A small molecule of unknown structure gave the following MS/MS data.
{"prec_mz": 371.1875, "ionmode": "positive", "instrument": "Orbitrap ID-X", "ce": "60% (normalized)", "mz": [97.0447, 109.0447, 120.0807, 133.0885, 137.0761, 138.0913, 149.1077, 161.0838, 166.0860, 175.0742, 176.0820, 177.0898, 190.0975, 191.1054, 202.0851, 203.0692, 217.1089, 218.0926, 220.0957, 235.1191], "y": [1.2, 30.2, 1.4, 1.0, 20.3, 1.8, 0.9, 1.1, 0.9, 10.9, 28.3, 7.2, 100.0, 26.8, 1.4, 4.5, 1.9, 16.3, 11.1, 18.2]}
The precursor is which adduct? [M+H]+
Monoisotopic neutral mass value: 370.1805
Base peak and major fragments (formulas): 190.0975 C10H12N3O+; 176.0820 C9H10N3O+; 109.0447 C7H6F+
Which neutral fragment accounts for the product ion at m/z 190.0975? C10H12FNO
MolecularFormula: C20H23FN4O2
In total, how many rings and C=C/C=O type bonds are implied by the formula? 11
What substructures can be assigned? amide, benzene ring, pyridine, pyrazole, aryl fluoride
Give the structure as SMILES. Cc1nc2c(c(C)c1CC(=O)NC(C)(C)c1ccc(F)cc1)c(=O)[nH]n2C
